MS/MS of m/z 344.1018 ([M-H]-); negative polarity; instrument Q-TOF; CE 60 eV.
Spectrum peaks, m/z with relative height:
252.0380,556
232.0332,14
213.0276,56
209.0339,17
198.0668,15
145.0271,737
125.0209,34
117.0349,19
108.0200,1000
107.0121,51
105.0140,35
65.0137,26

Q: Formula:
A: C18H14F3N3O
Q: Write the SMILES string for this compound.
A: O=C(Nc1ccnn1Cc1ccccc1)c1cccc(C(F)(F)F)c1
Q: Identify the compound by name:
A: N-(1-benzyl-1H-pyrazol-5-yl)-3-(trifluoromethyl)benzamide
